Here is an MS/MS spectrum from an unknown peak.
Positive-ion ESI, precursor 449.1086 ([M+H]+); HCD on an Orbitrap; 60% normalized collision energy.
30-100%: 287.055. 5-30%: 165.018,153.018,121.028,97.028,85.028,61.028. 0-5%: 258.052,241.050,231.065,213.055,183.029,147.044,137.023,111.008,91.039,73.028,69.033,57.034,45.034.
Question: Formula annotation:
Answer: C21H20O11
Question: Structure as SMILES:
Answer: O=c1c(OC2OC(CO)C(O)C(O)C2O)c(-c2ccc(O)cc2)oc2cc(O)cc(O)c12
Question: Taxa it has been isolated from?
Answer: Camellia sinensis, Phaseolus vulgaris, Ginkgo biloba, Humulus lupulus and others
